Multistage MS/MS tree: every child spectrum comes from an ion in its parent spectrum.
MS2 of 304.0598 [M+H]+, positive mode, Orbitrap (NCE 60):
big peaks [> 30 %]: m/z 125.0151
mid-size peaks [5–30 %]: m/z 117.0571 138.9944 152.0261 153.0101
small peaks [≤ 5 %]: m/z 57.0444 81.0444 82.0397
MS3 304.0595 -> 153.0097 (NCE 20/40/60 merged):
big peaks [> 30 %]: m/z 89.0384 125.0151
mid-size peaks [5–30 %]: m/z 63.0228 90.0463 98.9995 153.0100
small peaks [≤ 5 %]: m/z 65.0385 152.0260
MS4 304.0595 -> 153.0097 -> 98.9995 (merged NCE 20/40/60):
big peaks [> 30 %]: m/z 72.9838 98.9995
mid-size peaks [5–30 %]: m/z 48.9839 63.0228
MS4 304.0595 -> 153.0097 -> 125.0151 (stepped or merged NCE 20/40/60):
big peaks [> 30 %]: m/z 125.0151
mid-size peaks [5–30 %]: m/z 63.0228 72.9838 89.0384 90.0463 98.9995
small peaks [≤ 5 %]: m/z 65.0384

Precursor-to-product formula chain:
C13H11ClN5O2+ -(C5H5N5O)-> C8H6ClO+ -(C3H2O)-> C5H4Cl+
C13H11ClN5O2+ -(C5H5N5O)-> C8H6ClO+ -(CO)-> C7H6Cl+
Elemental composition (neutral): C13H10ClN5O2
Top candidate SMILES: Cn1nnc2c(=O)n(CC(=O)c3ccc(Cl)cc3)cnc21
